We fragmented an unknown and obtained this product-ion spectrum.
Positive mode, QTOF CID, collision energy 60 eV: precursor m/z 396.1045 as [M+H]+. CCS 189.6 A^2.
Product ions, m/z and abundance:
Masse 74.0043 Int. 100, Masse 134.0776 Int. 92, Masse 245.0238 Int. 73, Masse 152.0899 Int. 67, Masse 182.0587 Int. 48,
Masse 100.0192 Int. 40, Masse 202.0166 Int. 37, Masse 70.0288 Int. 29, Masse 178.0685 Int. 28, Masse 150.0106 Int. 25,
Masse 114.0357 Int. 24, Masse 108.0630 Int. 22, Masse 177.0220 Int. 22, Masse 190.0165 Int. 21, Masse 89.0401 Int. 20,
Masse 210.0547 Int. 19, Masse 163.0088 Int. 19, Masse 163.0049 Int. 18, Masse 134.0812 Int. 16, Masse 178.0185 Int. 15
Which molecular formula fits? C17H16ClF2N5O2. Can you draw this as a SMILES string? CC1(C(F)F)CN(C(=O)Nc2ccn(-c3ccc(Cl)cc3C#N)n2)CCO1.
